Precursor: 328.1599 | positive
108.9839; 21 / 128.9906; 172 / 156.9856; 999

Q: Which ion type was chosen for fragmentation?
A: [M+H]+
Q: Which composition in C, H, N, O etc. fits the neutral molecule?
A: C16H23ClFN3O
Q: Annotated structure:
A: CCN1CCN(CCCNC(=O)c2cc(Cl)ccc2F)CC1
Q: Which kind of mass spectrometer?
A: Bruker timsTOF Pro 2
Q: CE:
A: 60 eV
Q: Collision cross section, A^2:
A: 177.2
